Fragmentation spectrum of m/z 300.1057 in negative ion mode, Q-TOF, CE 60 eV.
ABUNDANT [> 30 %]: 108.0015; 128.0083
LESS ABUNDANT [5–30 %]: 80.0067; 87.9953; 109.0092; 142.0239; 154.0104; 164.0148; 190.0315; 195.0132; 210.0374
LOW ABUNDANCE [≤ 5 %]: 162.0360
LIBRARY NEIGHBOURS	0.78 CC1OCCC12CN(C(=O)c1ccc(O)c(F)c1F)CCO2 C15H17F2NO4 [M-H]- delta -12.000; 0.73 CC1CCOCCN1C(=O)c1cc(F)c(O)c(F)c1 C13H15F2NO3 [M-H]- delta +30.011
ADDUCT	[M-H]-
FORMULA	C14H17F2NO4
FRAGMENTS	210.0374 C10H6F2NO2-; 142.0239 C7H4F2O-; 128.0083 C6H2F2O-; 108.0015 C6HFO-; 80.0067 C5HF-
SMILES	COCCC1COCCN1C(=O)c1ccc(O)c(F)c1F
NAME	2,3-difluoro-4-[3-(2-methoxyethyl)morpholine-4-carbonyl]phenol
